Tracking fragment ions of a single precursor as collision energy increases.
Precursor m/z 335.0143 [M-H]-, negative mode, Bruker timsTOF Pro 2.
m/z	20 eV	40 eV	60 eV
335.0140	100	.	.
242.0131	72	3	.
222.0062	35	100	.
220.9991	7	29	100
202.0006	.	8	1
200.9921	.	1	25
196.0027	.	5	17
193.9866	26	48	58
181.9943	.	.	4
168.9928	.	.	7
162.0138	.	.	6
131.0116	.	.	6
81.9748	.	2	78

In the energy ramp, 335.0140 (C12H10F3N2O2S2-) starts as the base peak and 220.9991 (C10H3F2N2S-) ends as it.
{"fragments": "220.9991 C10H3F2N2S-, 200.9921 C10H2FN2S-, 81.9748 C3NS-", "formula": "C12H11F3N2O2S2", "smiles": "CCS(=O)(=O)Nc1ncc(Cc2ccc(F)c(F)c2F)s1"}
